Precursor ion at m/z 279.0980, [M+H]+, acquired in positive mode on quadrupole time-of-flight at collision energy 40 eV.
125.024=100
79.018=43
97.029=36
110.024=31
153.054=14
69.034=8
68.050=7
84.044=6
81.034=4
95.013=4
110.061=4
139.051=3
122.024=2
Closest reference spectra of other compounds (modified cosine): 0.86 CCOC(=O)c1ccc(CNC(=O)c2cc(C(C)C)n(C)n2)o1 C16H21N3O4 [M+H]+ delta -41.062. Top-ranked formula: C13H14N2O5. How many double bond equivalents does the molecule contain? 8. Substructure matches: ester, amide, furan. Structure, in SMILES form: CCOC(=O)c1ccc(CNC(=O)c2cc(C)on2)o1.
